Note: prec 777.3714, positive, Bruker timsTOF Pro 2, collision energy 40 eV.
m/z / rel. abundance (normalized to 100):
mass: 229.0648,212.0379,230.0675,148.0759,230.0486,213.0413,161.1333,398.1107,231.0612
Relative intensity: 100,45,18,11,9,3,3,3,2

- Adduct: [2M+H]+
- Which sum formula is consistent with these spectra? C21H28N2O3S
- Peak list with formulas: 212.0379 C9H10NO3S+; 161.1333 C12H17+; 148.0759 C9H10NO+
- What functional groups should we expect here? amide, sulfonamide, benzene ring
- Output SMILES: CCCC(CCc1ccccc1)NS(=O)(=O)c1ccc(C)c(NC(C)=O)c1
